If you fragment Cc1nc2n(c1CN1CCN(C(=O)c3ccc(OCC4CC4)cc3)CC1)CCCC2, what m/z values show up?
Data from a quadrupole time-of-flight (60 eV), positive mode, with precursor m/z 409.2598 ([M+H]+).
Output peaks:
[149.108, 1000] [C9H13N2+],[137.108, 332] [C8H13N2+],[121.029, 159] [C7H5O2+],[121.077, 87] [C7H9N2+],[108.069, 44] [C6H8N2+],
[109.077, 43] [C6H9N2+],[95.061, 40] [C5H7N2+],[134.085, 30] [C8H10N2+],[96.068, 24] [C5H8N2+]
Ion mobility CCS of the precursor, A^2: 219.3
